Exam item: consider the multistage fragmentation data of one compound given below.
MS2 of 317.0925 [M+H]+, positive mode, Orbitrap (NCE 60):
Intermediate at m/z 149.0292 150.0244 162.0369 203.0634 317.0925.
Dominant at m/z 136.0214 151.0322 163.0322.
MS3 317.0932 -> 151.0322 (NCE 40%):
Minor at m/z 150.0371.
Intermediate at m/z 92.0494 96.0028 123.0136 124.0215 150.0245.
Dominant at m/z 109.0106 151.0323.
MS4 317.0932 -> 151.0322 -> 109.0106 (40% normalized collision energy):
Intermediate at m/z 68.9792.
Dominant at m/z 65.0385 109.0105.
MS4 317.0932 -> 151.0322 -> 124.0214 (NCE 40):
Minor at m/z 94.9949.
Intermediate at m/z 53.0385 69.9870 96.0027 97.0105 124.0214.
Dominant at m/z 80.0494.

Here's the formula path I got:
C14H16F3N2OS+ -(C7H9F3O)-> C7H7N2S+ -(CH2N2)-> C6H5S+
C14H16F3N2OS+ -(C7H9F3O)-> C7H7N2S+ -(CHN)-> C6H6NS+
- Proposed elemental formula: C14H15F3N2OS
- Which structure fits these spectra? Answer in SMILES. OC(C1CCN(c2nc3ccccc3s2)CC1)C(F)(F)F
